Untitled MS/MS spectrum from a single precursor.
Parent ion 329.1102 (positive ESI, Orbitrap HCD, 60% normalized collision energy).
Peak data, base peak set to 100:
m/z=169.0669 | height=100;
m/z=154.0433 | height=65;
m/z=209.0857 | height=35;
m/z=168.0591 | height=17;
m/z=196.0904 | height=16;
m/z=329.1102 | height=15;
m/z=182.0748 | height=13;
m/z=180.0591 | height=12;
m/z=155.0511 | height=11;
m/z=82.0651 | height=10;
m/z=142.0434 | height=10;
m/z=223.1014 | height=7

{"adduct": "[M+H]+", "formula": "C13H20N4O2S2", "smiles": "CSc1nccc(N2CCCN(S(=O)(=O)C3CC3)CC2)n1", "name": "1-(cyclopropanesulfonyl)-4-[2-(methylsulfanyl)pyrimidin-4-yl]-1,4-diazepane"}
